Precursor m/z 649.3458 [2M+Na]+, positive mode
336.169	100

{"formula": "C18H23N3O2", "precursor_ion": "C36H46N6NaO4+", "fragments": "336.169 C18H23N3NaO2+", "instrument": "Bruker timsTOF Pro 2", "collision_energy": "40 eV", "ccs": "248.0"}
